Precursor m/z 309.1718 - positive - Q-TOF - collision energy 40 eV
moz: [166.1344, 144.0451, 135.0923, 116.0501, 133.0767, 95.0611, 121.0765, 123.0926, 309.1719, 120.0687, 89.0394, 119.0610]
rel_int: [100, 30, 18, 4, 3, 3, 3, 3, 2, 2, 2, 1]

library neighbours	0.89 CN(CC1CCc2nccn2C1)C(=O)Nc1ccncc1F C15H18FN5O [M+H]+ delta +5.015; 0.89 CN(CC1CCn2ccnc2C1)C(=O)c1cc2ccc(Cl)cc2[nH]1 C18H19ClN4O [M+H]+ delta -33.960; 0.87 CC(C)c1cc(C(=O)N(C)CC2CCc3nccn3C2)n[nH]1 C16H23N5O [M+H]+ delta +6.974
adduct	[M+H]+
neutral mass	308.1637
formula	C18H20N4O
groups	amide, benzene ring, indole, imidazole
smiles	c12nccn1CC(CN(C)C(=O)c1cc3ccccc3[nH]1)CC2
